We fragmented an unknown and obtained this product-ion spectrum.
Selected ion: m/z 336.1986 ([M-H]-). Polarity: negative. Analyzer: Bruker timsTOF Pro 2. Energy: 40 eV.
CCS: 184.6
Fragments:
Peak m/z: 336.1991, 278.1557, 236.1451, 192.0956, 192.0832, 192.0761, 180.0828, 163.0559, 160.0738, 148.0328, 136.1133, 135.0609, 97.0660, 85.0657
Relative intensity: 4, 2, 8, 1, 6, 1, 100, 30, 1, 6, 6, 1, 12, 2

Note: [M-H]- assumed; M = 336.1986 + 1.0073 = 337.2059 Da.
10 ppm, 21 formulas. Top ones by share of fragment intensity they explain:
C19H28FNO3 +1.6 ppm, 99%
C11H27N7O5 -4.4 ppm, 22%
C13H29FN5O2P +4.7 ppm, 39%
C22H27NO2 +5.0 ppm, 98%
C15H24FN7O +9.6 ppm, 100%
Coverage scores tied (C19H28FNO3, C15H24FN7O); formula set to C19H28FNO3 (+1.6 ppm, RDBE 6).
MS2 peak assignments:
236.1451 C14H19FNO-, loss of C5H8O2
192.0832 C11H11FNO-, loss of C8H16O2
180.0828 C10H11FNO-, loss of C9H16O2
163.0559 C10H8FO-, loss of C9H19NO2
148.0328 C9H5FO-, loss of C10H22NO2
136.1133 C9H14N-, loss of C10H13FO3
97.0660 C6H9O-, loss of C13H18FNO2
Fragments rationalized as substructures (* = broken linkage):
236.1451 *C(C)(C)CNC(=O)CC(C)c1ccc(F)cc1
192.0832 *CNC(=O)CC(C)c1ccc(F)cc1
180.0828 *NC(=O)CC(C)c1ccc(F)cc1
163.0559 *C(=O)CC(C)c1ccc(F)cc1
Verdict: CC(CC(=O)NCC(C)(C)C1(O)CCOCC1)c1ccc(F)cc1 (formula C19H28FNO3).
